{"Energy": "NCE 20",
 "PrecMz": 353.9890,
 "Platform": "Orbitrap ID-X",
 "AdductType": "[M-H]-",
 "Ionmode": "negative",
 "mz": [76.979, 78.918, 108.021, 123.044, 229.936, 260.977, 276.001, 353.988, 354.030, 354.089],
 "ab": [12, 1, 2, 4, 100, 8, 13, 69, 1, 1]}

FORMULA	C14H15BrNO3P
SMILES	COc1ccc(OP(C)(=O)Nc2cccc(Br)c2)cc1
